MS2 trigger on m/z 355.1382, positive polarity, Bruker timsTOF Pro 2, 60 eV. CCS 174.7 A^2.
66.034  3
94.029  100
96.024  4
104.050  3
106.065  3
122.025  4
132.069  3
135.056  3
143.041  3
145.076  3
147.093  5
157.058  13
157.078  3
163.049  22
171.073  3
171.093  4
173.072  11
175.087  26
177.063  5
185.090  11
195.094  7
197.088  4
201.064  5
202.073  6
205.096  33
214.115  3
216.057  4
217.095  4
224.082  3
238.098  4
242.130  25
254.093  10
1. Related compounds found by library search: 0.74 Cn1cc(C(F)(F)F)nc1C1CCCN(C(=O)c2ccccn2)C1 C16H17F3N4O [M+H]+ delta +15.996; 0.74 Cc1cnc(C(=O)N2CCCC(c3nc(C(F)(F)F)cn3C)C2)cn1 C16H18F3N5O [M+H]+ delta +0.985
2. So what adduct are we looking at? [M+H]+
3. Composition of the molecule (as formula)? C16H17F3N4O2
4. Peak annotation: 254.093 C14H12N3O2+; 217.095 C10H12F3N2+; 205.096 C9H12F3N2+; 201.064 C9H8F3N2+; 197.088 C10H11F2N2+; 177.063 C7H8F3N2+; 163.049 C6H6F3N2+; 122.025 C6H4NO2+
5. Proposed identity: 6-{3-[1-methyl-4-(trifluoromethyl)-1H-imidazol-2-yl]piperidine-1-carbonyl}-1,2-dihydropyridin-2-one
6. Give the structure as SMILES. Cn1cc(C(F)(F)F)nc1C1CCCN(C(=O)c2cccc(=O)[nH]2)C1
